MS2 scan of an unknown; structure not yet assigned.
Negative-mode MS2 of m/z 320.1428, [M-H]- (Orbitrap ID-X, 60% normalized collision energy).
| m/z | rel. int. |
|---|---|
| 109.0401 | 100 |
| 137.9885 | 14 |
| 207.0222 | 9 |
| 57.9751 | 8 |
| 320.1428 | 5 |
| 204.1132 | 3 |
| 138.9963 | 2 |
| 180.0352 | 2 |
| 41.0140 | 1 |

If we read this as [M-H]-, the neutral should be 320.1428 + 1.0073 = 321.1501 Da.
Only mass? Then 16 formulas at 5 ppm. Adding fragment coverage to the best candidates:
C13H21F2N3O4 +0.2 ppm, 73%
C9H20FN9OS +1.6 ppm, 94%
C15H25ClFNO3 -1.9 ppm, 19%
C16H23N3O2S -3.2 ppm, 100%
C16H20FN3O3 +3.8 ppm, 75%
Final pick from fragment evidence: C16H23N3O2S, at -3.2 ppm, RDBE 7.
Explaining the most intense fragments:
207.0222 C9H7N2O2S-, loss of C7H15N
137.9885 C5H2N2OS-, loss of C11H20NO
Suggested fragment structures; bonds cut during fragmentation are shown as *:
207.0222 *C(=O)Cc1csc(NC(=O)C2CC2)n1
Verdict: C1CCCC(CC)N1C(=O)Cc1csc(NC(=O)C2CC2)n1 (formula C16H23N3O2S).
Record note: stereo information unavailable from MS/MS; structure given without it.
